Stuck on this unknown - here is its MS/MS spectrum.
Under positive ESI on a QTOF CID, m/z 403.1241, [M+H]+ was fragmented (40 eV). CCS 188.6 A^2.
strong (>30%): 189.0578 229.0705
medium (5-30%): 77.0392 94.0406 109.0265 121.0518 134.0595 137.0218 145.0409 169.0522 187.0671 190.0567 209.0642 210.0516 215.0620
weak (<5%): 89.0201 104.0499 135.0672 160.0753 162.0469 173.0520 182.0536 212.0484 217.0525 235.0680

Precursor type [M+H]+; M(neutral) = 403.1241 - 1.0073 = 402.1168 Da.
formula_candidates=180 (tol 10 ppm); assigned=C17H13F3N8O; error=+0.9 ppm; rdbe=14
Formulas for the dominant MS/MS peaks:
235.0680 C12H9F2N2O+, loss of C5H5FN6
215.0620 C12H8FN2O+, loss of C5H6F2N6
190.0567 C7H7F3N3+, loss of C10H7N5O
145.0409 C8H5N2O+, loss of C9H9F3N6
109.0265 C4H4F3+, loss of C13H10N8O
89.0201 C4H3F2+, loss of C13H11FN8O
Identified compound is 3-phenyl-5-(1-{[1,2,3,4]tetrazolo[1,5-a]pyrazin-8-yl}-3-(trifluoromethyl)pyrrolidin-3-yl)-1,2,4-oxadiazole; C17H13F3N8O; FC(F)(F)C1(c2nc(-c3ccccc3)no2)CCN(c2nccn3nnnc23)C1
